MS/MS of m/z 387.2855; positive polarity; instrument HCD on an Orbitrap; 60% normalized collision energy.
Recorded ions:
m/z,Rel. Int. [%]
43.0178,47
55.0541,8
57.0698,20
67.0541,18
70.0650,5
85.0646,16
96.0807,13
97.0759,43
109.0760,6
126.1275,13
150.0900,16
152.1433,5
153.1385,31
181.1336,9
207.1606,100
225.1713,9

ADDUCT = [M+H]+
FORMULA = C21H34N6O
SMILES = Cc1cc(C)n(Cc2nnc(N3CCC(C(C)(C)C)C3)n2CC2CCCO2)n1
